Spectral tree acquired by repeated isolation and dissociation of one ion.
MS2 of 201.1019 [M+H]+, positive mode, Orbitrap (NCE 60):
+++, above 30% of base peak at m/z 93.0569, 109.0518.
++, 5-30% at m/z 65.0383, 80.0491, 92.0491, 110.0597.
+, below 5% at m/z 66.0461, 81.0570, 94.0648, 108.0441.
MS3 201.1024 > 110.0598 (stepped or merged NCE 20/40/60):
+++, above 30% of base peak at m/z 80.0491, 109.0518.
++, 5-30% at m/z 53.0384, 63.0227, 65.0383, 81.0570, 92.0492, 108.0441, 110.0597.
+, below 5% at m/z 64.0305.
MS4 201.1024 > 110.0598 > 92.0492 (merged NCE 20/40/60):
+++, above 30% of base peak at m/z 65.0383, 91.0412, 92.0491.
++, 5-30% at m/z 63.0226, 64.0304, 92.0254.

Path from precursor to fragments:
C12H13N2O+ -(C6H5N)-> C6H8NO+ -(H2O)-> C6H6N+
{"formula": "C12H12N2O", "smiles": "Oc1ccccc1NCc1ccccn1"}
